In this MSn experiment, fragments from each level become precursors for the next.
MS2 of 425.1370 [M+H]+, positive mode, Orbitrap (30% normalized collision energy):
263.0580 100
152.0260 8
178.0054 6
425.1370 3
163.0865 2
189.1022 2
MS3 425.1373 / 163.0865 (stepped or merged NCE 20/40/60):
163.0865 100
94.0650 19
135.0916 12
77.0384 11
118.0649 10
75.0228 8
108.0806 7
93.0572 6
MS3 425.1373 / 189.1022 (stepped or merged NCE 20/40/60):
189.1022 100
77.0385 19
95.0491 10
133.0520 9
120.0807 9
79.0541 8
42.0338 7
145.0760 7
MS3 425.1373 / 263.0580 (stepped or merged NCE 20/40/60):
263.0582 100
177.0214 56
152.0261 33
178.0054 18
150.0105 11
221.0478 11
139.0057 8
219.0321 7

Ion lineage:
C22H22ClN4O3+, minus C13H11ClN2O2 gives C9H11N2O+
C22H22ClN4O3+, minus C11H9ClN2O2 gives C11H13N2O+
C22H22ClN4O3+, minus C9H10N2O gives C13H12ClN2O2+
FORMULA: C22H21ClN4O3
SMILES: Cc1nn(CCNC(=O)c2c(-c3ccccc3Cl)noc2C)c(C)c1-c1ccco1
